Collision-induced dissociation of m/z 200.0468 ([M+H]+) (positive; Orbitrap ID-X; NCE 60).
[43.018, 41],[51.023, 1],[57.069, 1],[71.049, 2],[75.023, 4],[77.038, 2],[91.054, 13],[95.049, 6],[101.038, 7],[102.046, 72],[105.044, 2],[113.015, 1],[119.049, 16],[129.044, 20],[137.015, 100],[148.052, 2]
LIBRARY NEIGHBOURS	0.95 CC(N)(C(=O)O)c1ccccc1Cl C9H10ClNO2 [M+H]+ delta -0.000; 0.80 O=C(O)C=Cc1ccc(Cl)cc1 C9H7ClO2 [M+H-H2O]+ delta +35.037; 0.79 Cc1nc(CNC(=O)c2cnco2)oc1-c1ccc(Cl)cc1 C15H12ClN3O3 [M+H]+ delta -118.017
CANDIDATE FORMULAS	C7H6FN3O3 (+1.0 ppm), C8H10NO3P (-1.5 ppm), C4H11Cl2N5 (+1.9 ppm), C5H8F3N3S (+2.1 ppm), C9H10ClNO2 (-2.4 ppm)
FORMULA	C9H10ClNO2
NAME	2-amino-2-(4-chlorophenyl)propanoic Acid
SMILES	CC(N)(C(=O)O)c1ccc(Cl)cc1
